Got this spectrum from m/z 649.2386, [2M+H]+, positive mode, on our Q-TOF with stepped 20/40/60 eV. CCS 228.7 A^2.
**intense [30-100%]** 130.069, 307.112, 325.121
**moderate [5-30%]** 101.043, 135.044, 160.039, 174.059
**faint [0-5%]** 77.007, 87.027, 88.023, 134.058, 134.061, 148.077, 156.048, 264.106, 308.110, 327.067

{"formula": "C15H20N2O4S", "smiles": "O=S1CCN(C(=O)NCc2cccc(C(=O)O)c2)CC(C)C1"}
